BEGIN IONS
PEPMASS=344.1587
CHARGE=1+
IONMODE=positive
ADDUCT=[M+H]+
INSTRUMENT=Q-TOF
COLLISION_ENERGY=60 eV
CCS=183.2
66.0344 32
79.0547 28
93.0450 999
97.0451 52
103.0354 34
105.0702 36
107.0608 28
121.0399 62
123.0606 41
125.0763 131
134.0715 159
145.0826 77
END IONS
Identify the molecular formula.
C16H20F3N3O2
What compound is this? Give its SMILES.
CNC(=O)c1cccc(NC(=O)CC2CCC(C(F)(F)F)CC2)n1
